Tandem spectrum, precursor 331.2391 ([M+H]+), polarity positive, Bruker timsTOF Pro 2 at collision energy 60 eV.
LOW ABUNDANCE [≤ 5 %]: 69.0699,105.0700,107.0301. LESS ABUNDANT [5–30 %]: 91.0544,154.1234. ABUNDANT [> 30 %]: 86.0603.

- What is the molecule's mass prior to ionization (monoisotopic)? 330.2307
- Report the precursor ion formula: C20H31N2O2+
- Annotate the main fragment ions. 154.1234 C9H16NO+, 91.0544 C7H7+, 86.0603 C4H8NO+
- What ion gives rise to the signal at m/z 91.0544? C7H7+
- Loss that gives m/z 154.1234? C11H15NO
- What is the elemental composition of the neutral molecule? C20H30N2O2
- Substructure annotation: amide, tertiary amine, benzene ring, morpholine
- Annotated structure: CC(C)(CNC(=O)C1COCCN1C1CCCC1)c1ccccc1
- What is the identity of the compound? 4-cyclopentyl-N-(2-methyl-2-phenylpropyl)morpholine-3-carboxamide
